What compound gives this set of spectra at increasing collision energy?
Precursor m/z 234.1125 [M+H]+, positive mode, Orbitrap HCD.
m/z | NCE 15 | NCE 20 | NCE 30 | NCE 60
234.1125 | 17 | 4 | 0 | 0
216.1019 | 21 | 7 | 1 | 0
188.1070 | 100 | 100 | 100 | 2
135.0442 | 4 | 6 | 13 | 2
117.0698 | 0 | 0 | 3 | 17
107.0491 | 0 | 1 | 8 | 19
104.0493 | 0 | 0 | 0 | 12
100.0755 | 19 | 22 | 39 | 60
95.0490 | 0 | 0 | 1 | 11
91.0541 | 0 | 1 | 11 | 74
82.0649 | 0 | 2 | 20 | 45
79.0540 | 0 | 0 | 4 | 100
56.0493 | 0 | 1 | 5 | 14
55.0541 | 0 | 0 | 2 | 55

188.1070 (C12H14NO+) is most intense at low collision energy but is overtaken by 79.0540 (C6H7+) at high collision energy.
1. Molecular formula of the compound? C13H15NO3
2. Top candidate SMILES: C(C(=O)O)(c1ccccc1)N1CCCCC1=O
